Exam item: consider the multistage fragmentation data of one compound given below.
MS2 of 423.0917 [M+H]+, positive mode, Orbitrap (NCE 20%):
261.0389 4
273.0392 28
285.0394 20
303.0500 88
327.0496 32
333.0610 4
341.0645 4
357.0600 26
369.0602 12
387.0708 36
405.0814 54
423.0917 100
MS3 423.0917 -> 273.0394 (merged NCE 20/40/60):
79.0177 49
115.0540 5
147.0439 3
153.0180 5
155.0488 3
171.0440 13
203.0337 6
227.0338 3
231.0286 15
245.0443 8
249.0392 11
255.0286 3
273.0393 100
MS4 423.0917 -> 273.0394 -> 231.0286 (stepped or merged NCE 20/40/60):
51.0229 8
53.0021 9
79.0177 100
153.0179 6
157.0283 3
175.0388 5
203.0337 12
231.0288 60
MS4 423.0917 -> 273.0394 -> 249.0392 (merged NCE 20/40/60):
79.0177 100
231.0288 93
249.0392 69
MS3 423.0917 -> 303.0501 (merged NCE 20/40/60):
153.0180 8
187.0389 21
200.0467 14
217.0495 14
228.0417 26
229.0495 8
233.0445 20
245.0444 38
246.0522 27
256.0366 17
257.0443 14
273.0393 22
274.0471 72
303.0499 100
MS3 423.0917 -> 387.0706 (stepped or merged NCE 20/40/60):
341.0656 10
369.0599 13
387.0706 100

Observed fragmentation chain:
C19H19O11+ -(C5H10O5)-> C14H9O6+ -(C2H2O)-> C12H7O5+
C19H19O11+ -(C5H10O5)-> C14H9O6+ -(C2)-> C12H9O6+
C19H19O11+ -(C4H8O4)-> C15H11O7+
C19H19O11+ -(H4O2)-> C19H15O9+
{"formula": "C19H18O11", "smiles": "O=c1c2cc(O)c(O)cc2oc2c(C3OC(CO)C(O)C(O)C3O)c(O)cc(O)c12", "name": "Isomangiferin"}
